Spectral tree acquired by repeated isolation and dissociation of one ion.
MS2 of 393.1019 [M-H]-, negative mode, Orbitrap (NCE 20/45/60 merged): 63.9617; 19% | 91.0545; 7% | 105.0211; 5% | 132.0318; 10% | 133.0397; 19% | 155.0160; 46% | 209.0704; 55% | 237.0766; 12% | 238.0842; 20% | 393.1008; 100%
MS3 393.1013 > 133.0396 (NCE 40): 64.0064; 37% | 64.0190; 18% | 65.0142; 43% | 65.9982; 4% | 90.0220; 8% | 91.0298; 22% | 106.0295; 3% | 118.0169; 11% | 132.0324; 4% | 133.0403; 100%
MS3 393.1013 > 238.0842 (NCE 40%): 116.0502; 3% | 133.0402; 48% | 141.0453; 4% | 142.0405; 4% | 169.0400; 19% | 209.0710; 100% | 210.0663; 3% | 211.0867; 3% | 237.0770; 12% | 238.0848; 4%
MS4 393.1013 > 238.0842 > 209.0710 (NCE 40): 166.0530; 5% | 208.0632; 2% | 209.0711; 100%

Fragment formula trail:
C20H17N4O3S- -(C7H7O2S)-> C13H10N4O- -(HN2)-> C13H9N2O-
1. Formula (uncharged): C20H18N4O3S
2. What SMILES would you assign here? Cc1ccc(S(=O)(=O)c2c(Nc3ccccc3)[nH]n3c(=O)cc(C)nc23)cc1
